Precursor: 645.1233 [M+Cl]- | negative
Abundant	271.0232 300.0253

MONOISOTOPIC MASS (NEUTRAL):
610.1534
What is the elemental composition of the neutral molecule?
C27H30O16
Likely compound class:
Phenylpropanoids and polyketides > Flavonoids > Flavonoid glycosides
Predicted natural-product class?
Shikimates and Phenylpropanoids > Flavonoids
Substructures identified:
phenol, alcohol, glycoside, benzene ring
Molecular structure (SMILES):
CC1OC(OCC2OC(Oc3c(-c4ccc(O)c(O)c4)oc4cc(O)cc(O)c4c3=O)C(O)C(O)C2O)C(O)C(O)C1O
From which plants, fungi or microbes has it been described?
Hypericum perforatum, Styphnolobium japonicum and 668 more
MS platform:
Orbitrap ID-X
Energy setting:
merged NCE 20/30/60
